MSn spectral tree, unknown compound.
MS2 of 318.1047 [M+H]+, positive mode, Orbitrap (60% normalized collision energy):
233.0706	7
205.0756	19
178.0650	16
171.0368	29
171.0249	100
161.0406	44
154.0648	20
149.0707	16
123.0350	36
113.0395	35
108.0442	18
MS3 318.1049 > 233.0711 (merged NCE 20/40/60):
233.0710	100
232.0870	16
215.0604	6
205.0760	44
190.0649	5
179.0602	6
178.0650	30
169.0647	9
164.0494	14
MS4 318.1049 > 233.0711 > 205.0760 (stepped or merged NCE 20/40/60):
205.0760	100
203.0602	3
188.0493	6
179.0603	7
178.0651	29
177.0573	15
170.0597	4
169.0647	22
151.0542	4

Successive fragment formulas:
C16H14F2N3O2+ -(CH5F2NO)-> C15H9N2O+ -(CO)-> C14H9N2+
1. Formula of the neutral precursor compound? C16H13F2N3O2
2. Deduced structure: Cc1[nH]nc2cc(NC(=O)c3cccc(OC(F)F)c3)ccc12
